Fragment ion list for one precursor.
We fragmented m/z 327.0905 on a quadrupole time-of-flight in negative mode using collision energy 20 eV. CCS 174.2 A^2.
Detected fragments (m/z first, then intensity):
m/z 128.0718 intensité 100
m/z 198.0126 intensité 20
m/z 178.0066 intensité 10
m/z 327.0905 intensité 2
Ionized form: [M-H]-
Mass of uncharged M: 328.0990
Calculated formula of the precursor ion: C15H17ClFN2O3-
Assign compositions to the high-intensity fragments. 198.0126 C9H6ClFNO-, 178.0066 C9H5ClNO-, 128.0718 C6H10NO2-
Label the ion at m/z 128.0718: C6H10NO2-
Identify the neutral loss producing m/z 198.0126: C6H11NO2
Predicted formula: C15H18ClFN2O3
rdbe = 7
Which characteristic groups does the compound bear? carboxylic acid, amide, tertiary amine, benzene ring, pyrrolidine, aryl fluoride, aryl chloride
What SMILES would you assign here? CC1(C(=O)O)CCCN1CCC(=O)Nc1ccc(Cl)cc1F
Chemical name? 1-{2-[(4-chloro-2-fluorophenyl)carbamoyl]ethyl}-2-methylpyrrolidine-2-carboxylic acid
